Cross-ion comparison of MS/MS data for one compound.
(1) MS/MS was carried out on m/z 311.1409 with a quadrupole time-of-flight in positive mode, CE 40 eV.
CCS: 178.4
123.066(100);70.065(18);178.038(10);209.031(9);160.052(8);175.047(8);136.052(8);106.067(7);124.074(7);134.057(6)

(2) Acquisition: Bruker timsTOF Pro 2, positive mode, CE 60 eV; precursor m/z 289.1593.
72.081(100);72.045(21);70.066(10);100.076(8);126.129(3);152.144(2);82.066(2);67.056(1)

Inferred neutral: 288.1517 from 311.1409 as [M+Na]+; 288.1520 from 289.1593 as [M+H]+
{"formula": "C13H24N2O3S", "fragments": "from the [M+Na]+ precursor, 124.074 C5H11NNaO+; 123.066 C5H10NNaO+; 70.065 C4H8N+", "smiles": "CC(C(=O)N(C)C)S(=O)(=O)N1CCC(CC2CC2)C1"}
